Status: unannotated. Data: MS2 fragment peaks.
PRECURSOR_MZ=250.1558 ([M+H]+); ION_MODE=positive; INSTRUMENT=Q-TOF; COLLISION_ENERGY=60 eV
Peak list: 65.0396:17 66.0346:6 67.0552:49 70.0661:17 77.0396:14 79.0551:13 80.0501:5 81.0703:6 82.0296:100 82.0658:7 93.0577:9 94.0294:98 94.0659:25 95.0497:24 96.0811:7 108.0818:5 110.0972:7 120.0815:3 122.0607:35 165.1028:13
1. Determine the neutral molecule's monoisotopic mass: 249.1477
2. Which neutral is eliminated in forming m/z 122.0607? C6H12N2O
3. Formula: C13H19N3O2
4. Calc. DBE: 6
5. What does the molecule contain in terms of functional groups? amide, tertiary amine, piperidine
6. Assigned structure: N(CC=C)C(=O)CN1CCC(c2cnco2)CC1
